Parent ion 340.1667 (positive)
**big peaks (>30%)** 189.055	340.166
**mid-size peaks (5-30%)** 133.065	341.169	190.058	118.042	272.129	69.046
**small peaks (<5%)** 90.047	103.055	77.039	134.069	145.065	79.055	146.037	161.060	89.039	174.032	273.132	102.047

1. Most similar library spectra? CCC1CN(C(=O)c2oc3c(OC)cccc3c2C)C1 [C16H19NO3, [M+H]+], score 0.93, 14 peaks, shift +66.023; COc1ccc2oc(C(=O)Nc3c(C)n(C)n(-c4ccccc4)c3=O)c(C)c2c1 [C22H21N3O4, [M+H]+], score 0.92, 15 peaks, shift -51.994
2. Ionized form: [M+H]+
3. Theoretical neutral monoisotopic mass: 339.1583
4. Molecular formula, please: C19H21N3O3
5. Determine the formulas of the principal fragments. 189.055 C11H9O3+, 133.065 C9H9O+, 118.042 C6H4N3+
6. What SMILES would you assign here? COc1ccc2oc(C(=O)NC3CCCC3n3ccnc3)c(C)c2c1
7. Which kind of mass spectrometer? Bruker timsTOF Pro 2
8. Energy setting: stepped 20/40/60 eV
9. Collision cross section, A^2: 187.4
